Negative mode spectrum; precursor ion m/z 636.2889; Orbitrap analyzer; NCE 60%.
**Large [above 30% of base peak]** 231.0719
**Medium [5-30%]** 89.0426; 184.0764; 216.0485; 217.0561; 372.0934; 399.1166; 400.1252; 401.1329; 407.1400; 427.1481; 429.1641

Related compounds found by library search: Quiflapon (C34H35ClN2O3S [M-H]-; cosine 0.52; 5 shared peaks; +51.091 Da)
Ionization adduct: [M-H]-
What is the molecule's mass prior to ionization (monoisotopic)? 637.2974
Write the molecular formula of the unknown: C38H43N3O4S
Peak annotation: 429.1641 C26H25N2O2S-; 427.1481 C26H23N2O2S-; 89.0426 C4H9S-
Identify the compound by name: Fiboflapon
Output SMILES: n1cc(-c2ccc(Cn3c(CC(C)(C)C(=O)O)c(SC(C)(C)C)c4cc(OCc5ccc(C)cn5)ccc43)cc2)ccc1OCC
